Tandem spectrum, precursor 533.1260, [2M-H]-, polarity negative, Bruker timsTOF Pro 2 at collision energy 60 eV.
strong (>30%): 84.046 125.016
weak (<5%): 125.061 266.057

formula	C13H14ClNO3
fragments	266.057 C13H13ClNO3-; 125.016 C7H6Cl-; 84.046 C4H6NO-
smiles	O=C(O)C1(C(=O)NCCc2ccccc2Cl)CC1
